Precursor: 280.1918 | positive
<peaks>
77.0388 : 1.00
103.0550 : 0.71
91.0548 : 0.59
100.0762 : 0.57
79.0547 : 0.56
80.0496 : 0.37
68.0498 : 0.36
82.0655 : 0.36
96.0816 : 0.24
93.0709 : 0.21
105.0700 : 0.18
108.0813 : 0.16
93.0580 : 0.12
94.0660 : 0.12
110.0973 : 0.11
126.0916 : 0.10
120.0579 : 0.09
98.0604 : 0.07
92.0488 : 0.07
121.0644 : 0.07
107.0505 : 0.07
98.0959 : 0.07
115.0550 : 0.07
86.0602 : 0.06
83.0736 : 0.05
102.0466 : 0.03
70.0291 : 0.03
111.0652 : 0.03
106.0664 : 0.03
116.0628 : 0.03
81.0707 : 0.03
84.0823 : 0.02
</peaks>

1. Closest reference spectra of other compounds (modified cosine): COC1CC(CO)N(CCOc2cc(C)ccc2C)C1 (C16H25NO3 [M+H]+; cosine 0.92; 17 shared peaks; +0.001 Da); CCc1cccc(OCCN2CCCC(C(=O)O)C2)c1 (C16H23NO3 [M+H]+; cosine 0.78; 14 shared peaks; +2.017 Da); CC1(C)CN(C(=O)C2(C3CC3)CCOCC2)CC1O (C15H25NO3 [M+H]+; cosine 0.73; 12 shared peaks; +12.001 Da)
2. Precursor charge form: [M+H]+
3. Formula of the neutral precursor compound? C16H25NO3
4. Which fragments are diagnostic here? 91.0548 = benzyl/tropylium, 77.0388 = phenyl
5. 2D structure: C(O)C1CC(OC)CN1CCOc1cccc(CC)c1
6. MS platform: Bruker timsTOF Pro 2
7. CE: 60 eV
